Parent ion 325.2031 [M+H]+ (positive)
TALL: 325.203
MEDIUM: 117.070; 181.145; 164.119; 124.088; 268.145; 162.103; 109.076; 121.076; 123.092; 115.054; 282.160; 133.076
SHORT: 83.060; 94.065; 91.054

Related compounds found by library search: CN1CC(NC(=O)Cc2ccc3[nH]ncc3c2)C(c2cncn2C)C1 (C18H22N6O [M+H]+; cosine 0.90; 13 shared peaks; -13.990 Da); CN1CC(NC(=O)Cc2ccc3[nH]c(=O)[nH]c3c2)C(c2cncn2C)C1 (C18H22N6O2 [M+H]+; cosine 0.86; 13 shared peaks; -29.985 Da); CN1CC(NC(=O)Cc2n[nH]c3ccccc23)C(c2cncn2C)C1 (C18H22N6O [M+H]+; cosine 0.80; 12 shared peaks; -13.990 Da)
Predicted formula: C19H24N4O
Q: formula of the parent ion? C19H25N4O+
MS2 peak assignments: 268.145 C16H18N3O+; 181.145 C9H17N4+; 164.119 C9H14N3+; 124.088 C6H10N3+; 117.070 C9H9+
Which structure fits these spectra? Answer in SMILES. CN1CC(NC(=O)C2Cc3ccccc3C2)C(c2cncn2C)C1
MS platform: Bruker timsTOF Pro 2
Which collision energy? stepped 20/40/60 eV
CCS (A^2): 181.5
